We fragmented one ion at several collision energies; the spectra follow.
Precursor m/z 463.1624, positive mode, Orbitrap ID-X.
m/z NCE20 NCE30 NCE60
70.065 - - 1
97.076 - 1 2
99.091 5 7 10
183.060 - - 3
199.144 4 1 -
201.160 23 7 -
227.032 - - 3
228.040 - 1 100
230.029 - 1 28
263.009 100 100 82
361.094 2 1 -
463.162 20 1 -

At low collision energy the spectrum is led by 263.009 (C14H9ClFS+); at high energy, 228.040 (C14H9FS+) takes over.
1. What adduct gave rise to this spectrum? [M+H]+
2. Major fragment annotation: 263.009 C14H9ClFS+; 230.029 C14H8ClF+; 228.040 C14H9FS+; 201.160 C10H21N2O2+
3. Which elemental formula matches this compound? C24H28ClFN2O2S
4. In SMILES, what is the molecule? Fc1ccc2c(c1)Sc1ccc(Cl)cc1CC2N1CCN(CCC2OCCCO2)CC1
